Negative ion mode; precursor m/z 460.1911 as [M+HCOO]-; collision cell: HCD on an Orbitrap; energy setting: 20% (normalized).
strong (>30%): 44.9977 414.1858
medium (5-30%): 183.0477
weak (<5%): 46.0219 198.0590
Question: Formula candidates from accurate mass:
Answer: C22H29N3O3S (-0.2 ppm), C23H30NO4P (+4.0 ppm), C13H28F2N7O4P (+4.9 ppm); 51 CHNOPSFCl formulas within 5 ppm
Question: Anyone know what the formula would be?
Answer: C22H29N3O3S
Question: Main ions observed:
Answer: 414.1858 C22H28N3O3S-; 183.0477 C9H11O2S-
Question: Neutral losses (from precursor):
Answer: CH2O2 (formic acid from the adduct) to 414.1858
Question: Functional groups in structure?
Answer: amide, sulfonamide, benzene ring, pyridine, piperidine
Question: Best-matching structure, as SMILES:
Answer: Cc1cc(C)c(S(=O)(=O)N2CCC(C(=O)NCc3ccc(C)nc3)CC2)c(C)c1
